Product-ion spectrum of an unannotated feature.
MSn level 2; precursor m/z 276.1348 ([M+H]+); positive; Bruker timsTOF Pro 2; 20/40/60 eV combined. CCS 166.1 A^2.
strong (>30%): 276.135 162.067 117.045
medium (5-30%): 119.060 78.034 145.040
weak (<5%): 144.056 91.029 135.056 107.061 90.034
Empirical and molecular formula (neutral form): C14H17N3O3. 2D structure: C(CC(=O)O)C(C)(C)NC(=O)c1ccc2nccn2c1.
